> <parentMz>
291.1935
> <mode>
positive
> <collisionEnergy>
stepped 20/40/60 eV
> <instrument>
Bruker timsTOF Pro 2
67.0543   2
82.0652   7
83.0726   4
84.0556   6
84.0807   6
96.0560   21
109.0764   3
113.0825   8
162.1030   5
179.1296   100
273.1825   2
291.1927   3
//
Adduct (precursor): [M+H]+. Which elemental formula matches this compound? C14H22N6O. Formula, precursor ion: C14H23N6O+. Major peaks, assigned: 179.1296 C9H15N4+, 113.0825 C4H9N4+, 96.0560 C4H6N3+. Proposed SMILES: CC(C)c1nc(C2(NCc3nc(C)n[nH]3)CCCC2)no1.
